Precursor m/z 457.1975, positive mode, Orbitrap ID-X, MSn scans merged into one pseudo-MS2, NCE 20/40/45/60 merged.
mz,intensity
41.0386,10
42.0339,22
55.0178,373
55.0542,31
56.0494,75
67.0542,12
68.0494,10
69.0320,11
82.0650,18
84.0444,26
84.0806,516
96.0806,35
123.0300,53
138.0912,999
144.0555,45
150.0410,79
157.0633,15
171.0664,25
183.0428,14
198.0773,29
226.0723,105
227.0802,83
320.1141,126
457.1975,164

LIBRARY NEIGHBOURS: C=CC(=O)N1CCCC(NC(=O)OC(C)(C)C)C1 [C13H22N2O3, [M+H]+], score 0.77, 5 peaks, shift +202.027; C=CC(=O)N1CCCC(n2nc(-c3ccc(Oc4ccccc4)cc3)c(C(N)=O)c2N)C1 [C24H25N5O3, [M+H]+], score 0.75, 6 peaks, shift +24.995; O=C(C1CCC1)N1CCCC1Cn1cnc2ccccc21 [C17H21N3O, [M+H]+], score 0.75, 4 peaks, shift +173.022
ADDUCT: [M+H]+
NEUTRAL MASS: 456.1910
FORMULA: C25H24N6O3
PRECURSOR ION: C25H25N6O3+
SMILES: C=CC(=O)N1CCCC(n2c(=O)n(-c3ccc(Oc4ccccc4)cc3)c3c(N)ncnc32)C1
